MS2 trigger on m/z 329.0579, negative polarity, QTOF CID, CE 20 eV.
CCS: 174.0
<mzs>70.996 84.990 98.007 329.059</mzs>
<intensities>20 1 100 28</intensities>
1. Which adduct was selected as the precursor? [M-H]-
2. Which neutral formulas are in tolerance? C14H13F3N2O2S (+0.6 ppm), C7H13F3N8S2 (-1.5 ppm), C16H17ClF2OS (-1.5 ppm), C10H16ClF5O4 (-1.7 ppm), C9H16FN2O8P (+7.1 ppm); 98 CHNOPSFCl formulas within 10 ppm
3. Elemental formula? C14H13F3N2O2S
4. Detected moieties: amide; benzene ring; thiazole; trifluoromethyl
5. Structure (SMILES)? Cc1ncsc1C(=O)NCCc1ccc(OC(F)(F)F)cc1
